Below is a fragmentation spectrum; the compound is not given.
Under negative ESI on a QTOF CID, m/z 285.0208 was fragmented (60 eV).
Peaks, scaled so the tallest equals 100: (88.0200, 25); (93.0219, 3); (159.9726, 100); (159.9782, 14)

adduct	[M-H]-
formula	C12H12Cl2N2O2
smiles	O=C1CCCC(C(=O)Nc2cc(Cl)cc(Cl)c2)N1
